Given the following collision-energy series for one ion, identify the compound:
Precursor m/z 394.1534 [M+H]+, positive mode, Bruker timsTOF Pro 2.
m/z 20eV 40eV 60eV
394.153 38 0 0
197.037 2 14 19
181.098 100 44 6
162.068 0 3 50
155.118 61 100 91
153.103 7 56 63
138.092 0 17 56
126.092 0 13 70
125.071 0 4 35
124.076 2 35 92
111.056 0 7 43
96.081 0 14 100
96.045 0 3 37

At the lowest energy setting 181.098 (C9H13N2O2+) is the base peak; at the highest, 96.081 (C6H10N+) is.
{"fragments": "197.037 C10H10ClO2+, 181.098 C9H13N2O2+, 155.118 C8H15N2O+, 153.103 C8H13N2O+, 138.092 C8H12NO+, 126.092 C7H12NO+, 125.071 C6H9N2O+, 124.076 C7H10NO+", "formula": "C19H24ClN3O4", "smiles": "C1COc2c(Cl)cc(CCNC(=O)N3CCCC4C(=O)N(C)CC43)cc2O1"}
